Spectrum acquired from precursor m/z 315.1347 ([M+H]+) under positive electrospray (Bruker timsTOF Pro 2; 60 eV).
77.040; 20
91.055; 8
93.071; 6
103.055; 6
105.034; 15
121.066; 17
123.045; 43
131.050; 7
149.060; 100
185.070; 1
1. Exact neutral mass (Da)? 314.1267
2. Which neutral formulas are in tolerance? C10H15F5N6 (-1.3 ppm), C17H18N2O4 (+2.4 ppm), C12H27ClN2OS2 (+6.7 ppm), C8H17F3N8S (+8.0 ppm); 49 CHNOPSFCl formulas within 10 ppm
3. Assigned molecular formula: C17H18N2O4
4. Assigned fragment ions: 149.060 C9H9O2+; 123.045 C7H7O2+; 77.040 C6H5+
5. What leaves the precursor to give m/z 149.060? C8H10N2O2
6. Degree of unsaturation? 10
7. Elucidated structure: CCOC(=O)c1ccc(NCc2ccc3c(c2)OCCO3)cn1
